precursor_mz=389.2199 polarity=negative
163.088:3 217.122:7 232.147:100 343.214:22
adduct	[M+HCOO]-
formula	C19H28N4O2
precursor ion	C20H29N4O4-
fragments	343.214 C19H27N4O2-, 232.147 C13H18N3O-, 163.088 C9H11N2O-
smiles	CC(NC(=O)C1CCCN(C(=O)NC2CCCC2)C1)c1ccncc1
instrument	Bruker timsTOF Pro 2
collision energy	stepped 20/40/60 eV
ccs	197.3
